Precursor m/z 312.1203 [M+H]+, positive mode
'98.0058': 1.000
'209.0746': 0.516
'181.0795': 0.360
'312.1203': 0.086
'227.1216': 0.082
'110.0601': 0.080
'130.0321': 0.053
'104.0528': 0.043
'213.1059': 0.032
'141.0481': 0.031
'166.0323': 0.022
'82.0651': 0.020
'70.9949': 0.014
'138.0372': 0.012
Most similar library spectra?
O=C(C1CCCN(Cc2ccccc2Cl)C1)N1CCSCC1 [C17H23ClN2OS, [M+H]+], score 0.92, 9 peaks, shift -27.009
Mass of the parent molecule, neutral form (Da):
311.1126
Based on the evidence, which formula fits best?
C14H21N3OS2
State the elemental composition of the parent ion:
C14H22N3OS2+
Annotate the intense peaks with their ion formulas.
227.1216 C11H19N2OS+; 213.1059 C10H17N2OS+; 209.0746 C10H13N2OS+; 181.0795 C9H13N2S+; 130.0321 C5H8NOS+; 110.0601 C6H8NO+; 104.0528 C4H10NS+; 98.0058 C4H4NS+
Anyone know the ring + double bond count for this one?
6
SMILES:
O=C(C1CCCN(Cc2cncs2)C1)N1CCSCC1
What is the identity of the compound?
4-{1-[(1,3-thiazol-5-yl)methyl]piperidine-3-carbonyl}thiomorpholine
Instrument:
Orbitrap ID-X
Energy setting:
NCE 45%
